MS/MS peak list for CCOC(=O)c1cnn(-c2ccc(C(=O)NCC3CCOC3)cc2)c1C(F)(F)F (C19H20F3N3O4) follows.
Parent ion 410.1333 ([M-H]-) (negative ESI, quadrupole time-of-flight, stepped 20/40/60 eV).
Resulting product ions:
Ion m/z | Height %
159.0016 | 20
179.0071 | 7
207.0386 | 100
283.0711 | 21
410.1345 | 56
Collision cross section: 204.5
